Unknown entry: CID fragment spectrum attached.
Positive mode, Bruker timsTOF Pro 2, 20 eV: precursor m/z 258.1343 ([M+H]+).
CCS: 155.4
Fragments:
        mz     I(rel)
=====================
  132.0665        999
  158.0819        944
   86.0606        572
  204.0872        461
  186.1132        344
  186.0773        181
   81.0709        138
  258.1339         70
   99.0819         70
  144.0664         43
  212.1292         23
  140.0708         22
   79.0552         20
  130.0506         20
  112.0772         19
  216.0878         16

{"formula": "C12H19NO5", "name": "4-[2-(cyclopropylmethoxy)propanoyl]morpholine-3-carboxylic acid", "smiles": "CC(OCC1CC1)C(=O)N1CCOCC1C(=O)O"}
